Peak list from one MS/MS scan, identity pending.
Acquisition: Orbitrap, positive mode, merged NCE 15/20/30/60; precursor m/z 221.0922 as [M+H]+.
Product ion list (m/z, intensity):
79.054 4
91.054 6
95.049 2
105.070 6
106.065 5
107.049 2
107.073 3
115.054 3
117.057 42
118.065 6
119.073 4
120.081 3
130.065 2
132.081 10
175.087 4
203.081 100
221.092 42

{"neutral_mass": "220.0848", "precursor_ion": "C11H13N2O3+", "fragments": "203.081 C11H11N2O2+, 132.081 C9H10N+, 117.057 C8H7N+", "neutral_losses": "H2O (water) to 203.081", "formula": "C11H12N2O3", "rdbe": "7", "groups": "carboxylic acid, urea, benzene ring", "smiles": "Cc1c(C(=O)O)cccc1N1CCNC1=O", "name": "2-methyl-3-(2-oxoimidazolidin-1-yl)benzoic acid"}
